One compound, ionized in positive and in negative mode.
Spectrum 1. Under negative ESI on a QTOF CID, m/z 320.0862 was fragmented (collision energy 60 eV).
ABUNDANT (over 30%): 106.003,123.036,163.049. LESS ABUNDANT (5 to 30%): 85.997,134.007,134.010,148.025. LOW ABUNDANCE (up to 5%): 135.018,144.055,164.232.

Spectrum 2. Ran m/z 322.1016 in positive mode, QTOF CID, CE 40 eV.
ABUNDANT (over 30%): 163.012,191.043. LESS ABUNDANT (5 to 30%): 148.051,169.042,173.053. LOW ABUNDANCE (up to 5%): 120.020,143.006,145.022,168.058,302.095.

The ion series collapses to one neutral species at 321.0935 from 320.0862 as [M-H]-, 321.0943 from 322.1016 as [M+H]+.
1. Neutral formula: C12H14F3N3O4
2. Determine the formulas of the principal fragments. from the [M+H]+ precursor, 302.095 C12H14F2N3O4+; 191.043 C7H6F3N2O+; 163.012 C5H2F3N2O+
3. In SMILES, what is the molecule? CCn1ncc(C(=O)N2CCOC(C(=O)O)C2)c1C(F)(F)F
